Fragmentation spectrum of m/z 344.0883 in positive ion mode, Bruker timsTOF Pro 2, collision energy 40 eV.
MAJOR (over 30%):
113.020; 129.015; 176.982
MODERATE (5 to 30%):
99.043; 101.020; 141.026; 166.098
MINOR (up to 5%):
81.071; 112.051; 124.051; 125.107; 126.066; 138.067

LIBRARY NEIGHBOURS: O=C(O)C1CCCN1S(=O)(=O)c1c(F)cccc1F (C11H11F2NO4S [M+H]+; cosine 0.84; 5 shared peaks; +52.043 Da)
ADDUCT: [M+H]+
CANDIDATE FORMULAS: C22H11F2NO (+0.4 ppm), C14H15F2N3O3S (+2.3 ppm), C11H14ClF4N5O (-3.7 ppm), C7H18ClF3N5O3P (+6.5 ppm); 89 CHNOPSFCl formulas within 10 ppm
FORMULA: C14H15F2N3O3S
PRECURSOR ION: C14H16F2N3O3S+
FRAGMENTS: 176.982 C6H3F2O2S+; 113.020 C6H3F2+
RDBE: 8
SMILES: O=S(=O)(Nc1nnc(CC2CCCC2)o1)c1c(F)cccc1F
